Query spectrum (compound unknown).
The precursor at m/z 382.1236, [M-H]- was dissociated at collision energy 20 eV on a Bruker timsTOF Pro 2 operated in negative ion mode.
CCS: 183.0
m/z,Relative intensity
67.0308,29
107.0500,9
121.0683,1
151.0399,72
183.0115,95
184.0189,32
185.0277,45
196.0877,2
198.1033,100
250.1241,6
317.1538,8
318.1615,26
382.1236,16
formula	C20H21N3O3S
groups	methoxy; aniline nitrogen; sulfonamide; benzene ring; imidazole
smiles	COc1cccc(CS(=O)(=O)N2CC(n3ccnc3)Cc3ccccc32)c1
